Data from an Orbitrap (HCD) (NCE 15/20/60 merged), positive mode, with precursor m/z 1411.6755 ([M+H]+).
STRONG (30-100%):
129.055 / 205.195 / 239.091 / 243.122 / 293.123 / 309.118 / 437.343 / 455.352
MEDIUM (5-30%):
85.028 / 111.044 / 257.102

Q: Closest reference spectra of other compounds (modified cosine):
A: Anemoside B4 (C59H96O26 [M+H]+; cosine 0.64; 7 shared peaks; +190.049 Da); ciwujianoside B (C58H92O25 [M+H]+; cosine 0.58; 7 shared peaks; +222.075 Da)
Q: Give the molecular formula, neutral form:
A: C66H106O32
Q: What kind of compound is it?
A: Prenol lipids / Terpene glycosides
Q: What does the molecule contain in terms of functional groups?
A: carboxylic acid; ester; alcohol; glycoside
Q: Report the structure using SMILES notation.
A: CC1OC(OC2C(C)OC(OC3C(OC(=O)C45CCC(C)(C)CC4C4=CCC6C7(C)CCC(OC8OC(C(=O)O)C(O)C(O)C8OC8OC(CO)C(O)C(OC9OC(C)C(O)C(O)C9O)C8O)C(C)(CO)C7CCC6(C)C4(C)CC5)OC(CO)C(O)C3O)C(O)C2O)C(O)C(O)C1O
